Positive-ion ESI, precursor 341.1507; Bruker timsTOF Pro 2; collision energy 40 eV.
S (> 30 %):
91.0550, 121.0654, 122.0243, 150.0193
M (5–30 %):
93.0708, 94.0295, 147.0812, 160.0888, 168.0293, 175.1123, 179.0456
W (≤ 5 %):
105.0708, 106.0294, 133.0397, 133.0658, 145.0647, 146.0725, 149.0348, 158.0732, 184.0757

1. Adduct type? [M+H]+
2. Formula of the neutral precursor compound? C19H20N2O4
3. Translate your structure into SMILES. COc1ccccc1CC1CCCN1C(=O)c1cccc(C(=O)O)n1
